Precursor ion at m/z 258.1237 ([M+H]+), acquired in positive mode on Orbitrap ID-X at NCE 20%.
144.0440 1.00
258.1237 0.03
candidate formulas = C14H15N3O2 (0.0 ppm), C6H17ClFN7O (-1.1 ppm), C9H16ClN7 (+3.3 ppm), C9H18F3N3S (-3.6 ppm); 8 CHNOPSFCl formulas within 5 ppm
formula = C14H15N3O2
fragments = 144.0440 C9H6NO+
smiles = NC(=O)C1CCN(C(=O)c2ccc3[nH]ccc3c2)C1
